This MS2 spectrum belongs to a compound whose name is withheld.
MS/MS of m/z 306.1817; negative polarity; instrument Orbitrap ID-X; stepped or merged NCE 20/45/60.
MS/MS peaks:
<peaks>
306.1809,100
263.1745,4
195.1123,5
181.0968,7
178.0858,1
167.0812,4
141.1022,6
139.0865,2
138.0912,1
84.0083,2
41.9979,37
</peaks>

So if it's [M-H]-, the molecule itself is 306.1817 + 1.0073 = 307.1890 Da.
There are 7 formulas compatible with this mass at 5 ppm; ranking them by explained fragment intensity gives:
C16H25N3O3 -2.0 ppm, 100%
C9H22FN9O2 +3.0 ppm, 94%
C10H26N7O2P +1.4 ppm, 92%
C9H25N9OS -4.2 ppm, 73%
C11H26ClN7O +0.8 ppm, 67%
Assigned: C16H25N3O3; ppm error -2.0; rings + double bonds 6.
Fragment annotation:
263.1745 C15H23N2O2-, loss of isocyanic acid (CHNO)
195.1123 C10H15N2O2-, loss of C6H9NO
181.0968 C9H13N2O2-, loss of C7H11NO
167.0812 C8H11N2O2-, loss of C8H13NO
141.1022 C7H13N2O-, loss of C9H11NO2
41.9979 CNO-, loss of C15H24N2O2; cyanate
Substructure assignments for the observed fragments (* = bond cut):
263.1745 *N(CC(=O)NC1CCCC1)C(=O)C1(*)CCCCC1C
195.1123 *CN1C(=O)NC2(CCCCC2C)C1=O
181.0968 *N1C(=O)NC2(CCCCC2C)C1=O
141.1022 *N(*)CC(=O)NC1CCCC1
Correct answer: CC1CCCCC12NC(=O)N(CC(=O)NC1CCCC1)C2=O with formula C16H25N3O3
Closely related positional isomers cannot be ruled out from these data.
